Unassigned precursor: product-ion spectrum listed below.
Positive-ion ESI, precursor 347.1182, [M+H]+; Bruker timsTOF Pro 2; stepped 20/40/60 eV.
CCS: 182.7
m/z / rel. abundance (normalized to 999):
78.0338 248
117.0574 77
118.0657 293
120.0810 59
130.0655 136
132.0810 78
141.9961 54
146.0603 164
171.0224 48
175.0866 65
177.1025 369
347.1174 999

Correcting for [M+H]+, the parent compound comes out at 347.1182 - 1.0073 = 346.1109 Da.
Mass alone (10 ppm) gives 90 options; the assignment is C16H18N4O3S, error +2.8 ppm, RDBE 10.
Proposed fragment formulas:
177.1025 C10H13N2O+, loss of C6H6N2O2S
175.0866 C10H11N2O+, loss of C6H8N2O2S
146.0603 C9H8NO+, loss of C7H11N3O2S
132.0810 C9H10N+, loss of C7H9N3O3S
130.0655 C9H8N+, loss of C7H11N3O3S
120.0810 C8H10N+, loss of C8H9N3O3S
118.0657 C8H8N+, loss of C8H11N3O3S
117.0574 C8H7N+, loss of C8H12N3O3S
78.0338 C5H4N+, loss of C11H15N3O3S
Fragment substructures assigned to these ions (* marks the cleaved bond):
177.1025 *C1CC(=O)N(C)C1c1cccnc1
175.0866 *C1CC(=O)N(C)C1c1cccnc1
Our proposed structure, CN1C(=O)CC(CNS(=O)(=O)c2cccnc2)C1c1cccnc1, matches the formula C16H18N4O3S.
